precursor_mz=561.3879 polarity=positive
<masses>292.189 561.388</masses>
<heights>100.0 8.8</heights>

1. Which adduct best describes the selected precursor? [2M+Na]+
2. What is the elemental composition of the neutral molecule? C15H27NO3
3. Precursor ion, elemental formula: C30H54N2NaO6+
4. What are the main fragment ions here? 292.189 C15H27NNaO3+
5. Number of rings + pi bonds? 3
6. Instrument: Bruker timsTOF Pro 2
7. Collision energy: 20 eV
8. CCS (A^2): 247.3
